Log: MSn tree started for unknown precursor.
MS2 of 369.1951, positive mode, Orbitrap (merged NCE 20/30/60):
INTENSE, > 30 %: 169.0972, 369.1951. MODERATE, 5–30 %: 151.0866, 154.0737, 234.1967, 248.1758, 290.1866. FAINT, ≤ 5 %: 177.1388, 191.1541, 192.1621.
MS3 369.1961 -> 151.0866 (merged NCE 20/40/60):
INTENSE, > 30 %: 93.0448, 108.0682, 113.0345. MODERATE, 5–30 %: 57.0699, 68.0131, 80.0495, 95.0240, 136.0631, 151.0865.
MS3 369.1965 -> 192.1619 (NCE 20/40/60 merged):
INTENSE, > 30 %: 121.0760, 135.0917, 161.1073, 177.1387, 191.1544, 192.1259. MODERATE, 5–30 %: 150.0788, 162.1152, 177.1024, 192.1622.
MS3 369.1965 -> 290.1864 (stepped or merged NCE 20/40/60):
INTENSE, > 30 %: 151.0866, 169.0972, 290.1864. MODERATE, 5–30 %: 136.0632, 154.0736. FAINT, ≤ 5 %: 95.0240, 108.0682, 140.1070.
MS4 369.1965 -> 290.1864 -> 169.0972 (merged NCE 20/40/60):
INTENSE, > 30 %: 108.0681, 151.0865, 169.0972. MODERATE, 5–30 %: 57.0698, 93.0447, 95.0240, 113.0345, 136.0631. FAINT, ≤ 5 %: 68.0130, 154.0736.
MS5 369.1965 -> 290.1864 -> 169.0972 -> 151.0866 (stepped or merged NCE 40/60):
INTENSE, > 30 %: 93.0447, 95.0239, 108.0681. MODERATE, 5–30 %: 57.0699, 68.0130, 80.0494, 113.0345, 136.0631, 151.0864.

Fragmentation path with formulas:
C17H29N4O3S+ -(C9H18N2O2S)-> C8H11N2O+
C17H29N4O3S+ -(CH5NOS)-> C16H24N3O2+
Q: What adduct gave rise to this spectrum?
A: [M+H]+
Q: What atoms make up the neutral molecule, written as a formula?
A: C17H28N4O3S
Q: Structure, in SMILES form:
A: CN=S1(=O)CCC2(CC1)CN(C(=O)c1nc[nH]c1C(C)(C)C)CCO2
